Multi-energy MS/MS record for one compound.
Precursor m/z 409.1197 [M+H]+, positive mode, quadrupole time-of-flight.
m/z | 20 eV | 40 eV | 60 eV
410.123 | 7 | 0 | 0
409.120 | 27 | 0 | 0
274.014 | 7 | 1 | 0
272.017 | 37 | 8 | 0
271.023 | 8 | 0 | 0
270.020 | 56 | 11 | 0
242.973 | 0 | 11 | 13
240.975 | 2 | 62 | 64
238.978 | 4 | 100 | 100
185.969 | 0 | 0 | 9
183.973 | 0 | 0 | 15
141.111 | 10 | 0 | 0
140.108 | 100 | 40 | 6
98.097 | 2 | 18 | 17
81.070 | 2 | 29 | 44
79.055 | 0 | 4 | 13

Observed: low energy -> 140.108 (C8H14NO+) base peak; high energy -> 238.978 (C10H5Cl2N2O+) base peak.
Fragments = 270.020 C11H10Cl2N3O+; 238.978 C10H5Cl2N2O+; 140.108 C8H14NO+; 98.097 C6H12N+; 81.070 C6H9+; 79.055 C6H7+
Formula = C19H22Cl2N4O2
Name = 1-(3,4-dichlorophenyl)-N-(4-acetamidocyclohexyl)-N-methyl-1H-imidazole-4-carboxamide
Smiles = c1(Cl)ccc(-n2cnc(C(=O)N(C)C3CCC(NC(C)=O)CC3)c2)cc1Cl
